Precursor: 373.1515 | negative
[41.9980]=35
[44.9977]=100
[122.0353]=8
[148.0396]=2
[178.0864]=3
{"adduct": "[M+HCOO]-", "formula": "C17H20N4O3", "smiles": "CC(C)Oc1ccc(C(=O)NCCNC(=O)c2cnccn2)cc1", "instrument": "Orbitrap ID-X", "collision_energy": "NCE 60%"}
